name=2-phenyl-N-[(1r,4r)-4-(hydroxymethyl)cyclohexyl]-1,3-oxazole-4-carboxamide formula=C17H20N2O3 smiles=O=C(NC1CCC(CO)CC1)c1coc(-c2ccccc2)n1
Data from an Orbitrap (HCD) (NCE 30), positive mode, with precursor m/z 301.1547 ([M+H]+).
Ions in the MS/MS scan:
>30%: 95.0852	189.0659	190.0499
5-30%: 67.0539
